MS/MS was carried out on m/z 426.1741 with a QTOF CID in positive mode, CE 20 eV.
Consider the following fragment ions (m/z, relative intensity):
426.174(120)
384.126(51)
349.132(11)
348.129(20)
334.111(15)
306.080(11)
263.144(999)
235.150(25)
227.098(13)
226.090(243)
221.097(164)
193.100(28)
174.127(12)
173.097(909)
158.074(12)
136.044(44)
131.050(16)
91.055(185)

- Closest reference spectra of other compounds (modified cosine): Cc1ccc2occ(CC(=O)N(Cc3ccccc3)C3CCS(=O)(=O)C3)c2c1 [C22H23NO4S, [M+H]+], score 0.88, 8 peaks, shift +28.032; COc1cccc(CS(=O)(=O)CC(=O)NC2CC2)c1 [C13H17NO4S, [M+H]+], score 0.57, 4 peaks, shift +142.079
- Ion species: [M+H]+
- Formula: C24H27NO4S
- Top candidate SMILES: c12ccc(C(C)C)cc1c(CC(=O)N(Cc1ccccc1)C1CCS(=O)(=O)C1)co2
- Which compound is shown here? N-benzyl-N-(1,1-dioxo-1lambda6-thiolan-3-yl)-2-[5-(propan-2-yl)-1-benzofuran-3-yl]acetamide
